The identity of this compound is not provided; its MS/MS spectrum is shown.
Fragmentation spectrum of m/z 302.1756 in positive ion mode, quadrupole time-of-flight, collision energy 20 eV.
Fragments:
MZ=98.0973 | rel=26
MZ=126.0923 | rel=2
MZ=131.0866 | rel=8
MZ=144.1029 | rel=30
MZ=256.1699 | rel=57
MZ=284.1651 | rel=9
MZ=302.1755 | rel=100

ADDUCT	[M+H]+
FORMULA	C18H23NO3
SMILES	CC1(C(=O)O)CCCN(C(=O)Cc2ccc3c(c2)CCC3)C1
